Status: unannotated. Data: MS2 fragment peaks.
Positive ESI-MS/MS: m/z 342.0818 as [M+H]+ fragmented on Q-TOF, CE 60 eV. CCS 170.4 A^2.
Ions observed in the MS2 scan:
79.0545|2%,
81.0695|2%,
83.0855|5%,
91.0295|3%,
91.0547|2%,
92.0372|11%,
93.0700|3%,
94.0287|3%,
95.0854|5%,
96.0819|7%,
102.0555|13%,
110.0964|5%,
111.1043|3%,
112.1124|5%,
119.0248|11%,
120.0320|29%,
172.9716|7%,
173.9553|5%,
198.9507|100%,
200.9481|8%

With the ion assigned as [M+H]+, the free molecule has mass 342.0818 - 1.0073 = 341.0745.
Elemental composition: C14H20BrN3O2, +1.9 ppm, RDBE 6.
Sub-formulas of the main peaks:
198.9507 C6H4BrN2O+, loss of C8H17NO
172.9716 C5H6BrN2+, loss of C9H15NO2
120.0320 C6H4N2O+, loss of C8H17BrNO
119.0248 C6H3N2O+, loss of C8H18BrNO
110.0964 C7H12N+, loss of C7H9BrN2O2
96.0819 C6H10N+, loss of C8H11BrN2O2
95.0854 C7H11+, loss of C7H10BrN3O2
92.0372 C5H4N2+, loss of C9H17BrNO2
83.0855 C6H11+, loss of C8H10BrN3O2
Pieces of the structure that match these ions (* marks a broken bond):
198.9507 *C(=O)Nc1ccncc1Br
172.9716 *Nc1ccncc1Br
120.0320 *C(=O)Nc1ccncc1*
119.0248 *C(=O)Nc1ccncc1*
Result: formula C14H20BrN3O2, SMILES COC1(C)CCCN(C(=O)Nc2ccncc2Br)CC1
